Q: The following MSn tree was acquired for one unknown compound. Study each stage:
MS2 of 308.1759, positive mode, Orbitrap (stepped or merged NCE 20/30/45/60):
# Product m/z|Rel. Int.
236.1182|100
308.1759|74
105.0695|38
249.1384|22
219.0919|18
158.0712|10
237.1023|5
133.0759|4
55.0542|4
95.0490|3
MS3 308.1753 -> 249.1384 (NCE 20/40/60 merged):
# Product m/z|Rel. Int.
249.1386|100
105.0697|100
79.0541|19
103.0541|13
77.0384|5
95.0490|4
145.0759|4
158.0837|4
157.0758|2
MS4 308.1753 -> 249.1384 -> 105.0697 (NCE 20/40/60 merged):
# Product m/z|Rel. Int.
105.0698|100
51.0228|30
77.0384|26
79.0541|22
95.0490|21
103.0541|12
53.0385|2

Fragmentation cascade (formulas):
C19H22N3O+ -(C2H5NO)-> C17H17N2+
Ion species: [M+H]+
Formula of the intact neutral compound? C19H21N3O
Structure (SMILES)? Cc1ccc2nc(NC(C)(C)CO)nc(-c3ccccc3)c2c1
